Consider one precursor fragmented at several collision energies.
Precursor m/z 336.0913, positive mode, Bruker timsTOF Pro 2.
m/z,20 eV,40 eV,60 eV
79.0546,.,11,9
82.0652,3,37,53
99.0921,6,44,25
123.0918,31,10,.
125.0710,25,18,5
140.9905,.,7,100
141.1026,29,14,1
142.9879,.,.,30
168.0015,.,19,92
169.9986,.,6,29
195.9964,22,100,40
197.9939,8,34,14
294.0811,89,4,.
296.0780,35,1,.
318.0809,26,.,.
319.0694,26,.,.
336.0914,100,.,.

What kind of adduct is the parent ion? [M+H]+
Give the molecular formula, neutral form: C16H15ClFN3O2
Proposed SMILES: O=C1CC2CCC(CN1)N2C(=O)c1[nH]c2ccc(F)cc2c1Cl
